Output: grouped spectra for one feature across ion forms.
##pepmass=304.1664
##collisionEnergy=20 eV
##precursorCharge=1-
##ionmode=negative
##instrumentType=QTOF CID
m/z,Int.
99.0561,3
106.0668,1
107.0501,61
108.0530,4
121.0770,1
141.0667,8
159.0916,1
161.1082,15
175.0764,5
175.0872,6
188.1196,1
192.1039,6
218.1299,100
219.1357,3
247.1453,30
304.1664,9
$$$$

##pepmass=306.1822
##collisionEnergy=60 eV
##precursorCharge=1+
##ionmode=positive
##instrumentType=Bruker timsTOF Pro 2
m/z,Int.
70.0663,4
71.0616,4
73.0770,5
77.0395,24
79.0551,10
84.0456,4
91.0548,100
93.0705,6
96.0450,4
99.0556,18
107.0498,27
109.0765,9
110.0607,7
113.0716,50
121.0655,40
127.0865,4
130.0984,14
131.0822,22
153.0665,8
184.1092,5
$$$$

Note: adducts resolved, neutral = 305.1737 from 304.1664 as [M-H]-, 305.1749 from 306.1822 as [M+H]+.
Question: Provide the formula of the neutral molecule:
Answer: C16H23N3O3
Question: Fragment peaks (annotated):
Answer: from the [M+H]+ precursor, 121.0655 C8H9O+; 113.0716 C5H9N2O+; 107.0498 C7H7O+; 91.0548 C7H7+; 77.0395 C6H5+
Question: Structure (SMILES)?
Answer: c1(C)ccccc1OC(CC)C(=O)N1CC(NC(=O)NC)C1
